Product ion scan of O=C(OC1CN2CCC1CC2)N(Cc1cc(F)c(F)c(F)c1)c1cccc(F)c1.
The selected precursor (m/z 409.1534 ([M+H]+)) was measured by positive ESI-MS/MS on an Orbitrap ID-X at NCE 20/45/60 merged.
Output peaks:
mz=42.0338 int=6; mz=55.0541 int=7; mz=56.0493 int=8; mz=68.0492 int=5; mz=69.0571 int=2; mz=79.0540 int=7; mz=81.0697 int=20; mz=82.0649 int=59; mz=110.0962 int=100; mz=145.0259 int=67; mz=409.1538 int=41
